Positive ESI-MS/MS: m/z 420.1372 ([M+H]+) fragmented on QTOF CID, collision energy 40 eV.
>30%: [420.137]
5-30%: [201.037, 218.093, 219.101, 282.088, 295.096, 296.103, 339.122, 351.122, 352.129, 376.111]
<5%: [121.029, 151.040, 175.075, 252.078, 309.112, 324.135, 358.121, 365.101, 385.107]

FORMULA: C20H19F2N3O5
GROUPS: amide; methoxy; aniline nitrogen; benzene ring; morpholine
SMILES: COc1cc(C(=O)Nc2ccc3oc(N4CCOCC4)nc3c2)ccc1OC(F)F
